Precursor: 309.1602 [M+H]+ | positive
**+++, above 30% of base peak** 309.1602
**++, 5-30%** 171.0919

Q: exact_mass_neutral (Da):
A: 308.1525
Q: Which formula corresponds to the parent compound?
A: C19H20N2O2
Q: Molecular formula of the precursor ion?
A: C19H21N2O2+
Q: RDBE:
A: 11
Q: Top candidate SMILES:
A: COc1ccc(C=C2CCCN=C2c2cccnc2)c(OC)c1
Q: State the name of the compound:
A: Gts-21
Q: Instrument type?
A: Orbitrap ID-X
Q: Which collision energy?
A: NCE 20%
